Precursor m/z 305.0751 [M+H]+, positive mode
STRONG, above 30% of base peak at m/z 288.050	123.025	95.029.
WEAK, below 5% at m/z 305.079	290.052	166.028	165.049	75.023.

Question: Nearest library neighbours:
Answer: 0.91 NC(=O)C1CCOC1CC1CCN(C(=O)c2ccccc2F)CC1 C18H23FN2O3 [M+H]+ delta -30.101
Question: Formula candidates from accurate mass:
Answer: C15H13FN2O2S (-1.2 ppm), C16H17O2PS (-2.8 ppm), C10H8F4N6O (-5.7 ppm), C12H15Cl2FN4 (+6.7 ppm), C8H18Cl2N4O4 (-8.8 ppm); 67 CHNOPSFCl formulas within 10 ppm
Question: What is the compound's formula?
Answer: C15H13FN2O2S
Question: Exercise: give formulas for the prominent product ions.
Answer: 288.050 C15H11FNO2S+, 123.025 C7H4FO+, 95.029 C6H4F+, 75.023 C6H3+
Question: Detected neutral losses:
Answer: H3N (ammonia) to 288.050
Question: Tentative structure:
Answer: NC(=O)c1c(NC(=O)c2ccccc2F)sc2c1CCC2
Question: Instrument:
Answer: Bruker timsTOF Pro 2
Question: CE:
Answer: stepped 20/40/60 eV
Question: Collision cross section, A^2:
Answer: 163.3
